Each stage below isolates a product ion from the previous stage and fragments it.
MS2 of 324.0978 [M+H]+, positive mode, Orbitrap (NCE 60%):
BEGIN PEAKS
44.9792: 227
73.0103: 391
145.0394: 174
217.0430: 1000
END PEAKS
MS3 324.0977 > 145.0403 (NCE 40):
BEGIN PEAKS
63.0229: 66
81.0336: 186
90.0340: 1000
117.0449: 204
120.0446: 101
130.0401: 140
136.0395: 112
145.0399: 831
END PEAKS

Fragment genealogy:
C15H16F2N3OS+ -(C7H11F2NS)-> C8H5N2O+
Suggest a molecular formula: C15H15F2N3OS. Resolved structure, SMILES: Cc1csc(-c2ccc(NC(=O)N3CCC(F)(F)C3)cc2)n1.
